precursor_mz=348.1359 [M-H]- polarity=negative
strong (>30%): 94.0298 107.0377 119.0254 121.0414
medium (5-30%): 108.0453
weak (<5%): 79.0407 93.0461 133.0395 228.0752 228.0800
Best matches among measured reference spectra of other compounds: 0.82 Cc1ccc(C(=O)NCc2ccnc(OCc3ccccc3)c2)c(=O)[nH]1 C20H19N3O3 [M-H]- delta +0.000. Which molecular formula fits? C20H19N3O3. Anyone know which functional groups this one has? amide; benzene ring; pyridine. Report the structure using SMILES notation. Cc1ccc(C(=O)NCc2cccnc2OCc2ccccc2)c(=O)[nH]1. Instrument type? Bruker timsTOF Pro 2. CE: 60 eV. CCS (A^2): 188.9.
